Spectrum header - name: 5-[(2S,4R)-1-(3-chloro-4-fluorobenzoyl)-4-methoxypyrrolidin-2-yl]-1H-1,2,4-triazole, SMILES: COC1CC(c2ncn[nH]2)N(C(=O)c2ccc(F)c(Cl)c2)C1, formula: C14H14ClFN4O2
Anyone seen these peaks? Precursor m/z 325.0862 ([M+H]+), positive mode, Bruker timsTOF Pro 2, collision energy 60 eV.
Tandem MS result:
strong (>30%): 128.9907 156.9859
medium (5-30%): 108.9844 156.9972
weak (<5%): 74.0151 93.0139 94.0218 120.0562
Collision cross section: 171.3
